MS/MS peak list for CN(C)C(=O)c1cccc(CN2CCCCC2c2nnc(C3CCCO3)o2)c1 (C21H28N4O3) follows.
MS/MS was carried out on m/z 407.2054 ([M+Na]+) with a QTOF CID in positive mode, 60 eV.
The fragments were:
[119.049, 100] [C8H7O+] [162.092, 43] [C10H12NO+] [91.057, 30] [91.062, 16] [280.125, 4]
